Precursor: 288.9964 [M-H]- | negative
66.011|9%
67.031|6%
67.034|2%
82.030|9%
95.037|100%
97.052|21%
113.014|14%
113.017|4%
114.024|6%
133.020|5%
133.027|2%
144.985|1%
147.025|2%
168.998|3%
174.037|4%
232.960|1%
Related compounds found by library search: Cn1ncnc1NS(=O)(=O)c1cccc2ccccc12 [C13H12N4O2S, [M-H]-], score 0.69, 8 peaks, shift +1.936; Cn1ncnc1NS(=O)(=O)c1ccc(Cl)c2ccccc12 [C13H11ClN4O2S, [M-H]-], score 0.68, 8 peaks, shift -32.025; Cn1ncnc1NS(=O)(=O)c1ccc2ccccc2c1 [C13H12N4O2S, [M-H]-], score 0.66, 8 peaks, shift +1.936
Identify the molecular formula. C9H8ClFN4O2S
Can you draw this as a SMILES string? Cn1ncnc1NS(=O)(=O)c1ccc(F)cc1Cl
Instrument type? Bruker timsTOF Pro 2
Collision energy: 60 eV
Collision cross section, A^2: 154.5
